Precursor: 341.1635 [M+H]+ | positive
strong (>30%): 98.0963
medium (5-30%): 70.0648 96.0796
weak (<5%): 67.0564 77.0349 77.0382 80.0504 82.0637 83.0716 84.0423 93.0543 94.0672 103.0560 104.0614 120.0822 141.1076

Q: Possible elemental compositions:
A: C15H24N4O3S (-2.0 ppm), C15H22ClFN6 (-4.8 ppm), C12H22F6N2O2 (-6.8 ppm); 48 CHNOPSFCl formulas within 10 ppm
Q: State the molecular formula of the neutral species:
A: C15H24N4O3S
Q: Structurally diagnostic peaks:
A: 77.0382 = phenyl
Q: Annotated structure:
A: CN1CCCC(NC(=O)NCCc2ccc(S(N)(=O)=O)cc2)C1
Q: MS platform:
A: Bruker timsTOF Pro 2
Q: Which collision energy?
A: 60 eV
Q: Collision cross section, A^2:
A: 171.0
